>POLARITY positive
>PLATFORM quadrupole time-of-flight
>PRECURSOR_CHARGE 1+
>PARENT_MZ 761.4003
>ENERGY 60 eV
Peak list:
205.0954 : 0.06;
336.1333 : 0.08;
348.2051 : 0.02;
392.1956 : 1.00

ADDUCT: [2M+Na]+
NEUTRAL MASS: 369.2052
FORMULA: C21H27N3O3
SMILES: Cc1cc(C(=O)N2CCC(C(=O)O)(c3ccccc3)CC2)nn1C(C)(C)C
